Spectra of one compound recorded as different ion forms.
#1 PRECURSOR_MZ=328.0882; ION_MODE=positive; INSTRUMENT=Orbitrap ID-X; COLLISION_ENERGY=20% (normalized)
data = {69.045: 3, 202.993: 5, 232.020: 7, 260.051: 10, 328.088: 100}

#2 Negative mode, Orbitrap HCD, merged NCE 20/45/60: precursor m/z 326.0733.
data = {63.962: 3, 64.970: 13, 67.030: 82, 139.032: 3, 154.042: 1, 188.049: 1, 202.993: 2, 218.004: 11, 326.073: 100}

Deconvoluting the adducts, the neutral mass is 327.0809 from 328.0882 as [M+H]+, 327.0806 from 326.0733 as [M-H]-.
formula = C14H18ClN3O2S
fragments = from the [M+H]+ precursor, 260.051 C11H15ClNO2S+; 232.020 C9H11ClNO2S+; 202.993 C8H8ClO2S+; 69.045 C3H5N2+
smiles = Cc1cc(S(=O)(=O)NCCCn2ccnc2)c(C)cc1Cl
